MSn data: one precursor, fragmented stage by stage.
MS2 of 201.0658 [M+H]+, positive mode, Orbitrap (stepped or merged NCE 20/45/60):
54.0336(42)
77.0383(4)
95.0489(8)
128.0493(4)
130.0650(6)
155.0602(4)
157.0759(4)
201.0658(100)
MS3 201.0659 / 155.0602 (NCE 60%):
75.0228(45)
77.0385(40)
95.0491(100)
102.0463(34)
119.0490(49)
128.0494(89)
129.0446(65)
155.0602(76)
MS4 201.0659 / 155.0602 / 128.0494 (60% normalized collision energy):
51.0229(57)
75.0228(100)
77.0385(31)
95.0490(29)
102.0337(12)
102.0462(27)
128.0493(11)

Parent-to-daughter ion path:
C11H9N2O2+, minus CH2O2 gives C10H7N2+, minus CHN gives C9H6N+
{"formula": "C11H8N2O2", "smiles": "O=C(O)c1cnnc(-c2ccccc2)c1"}
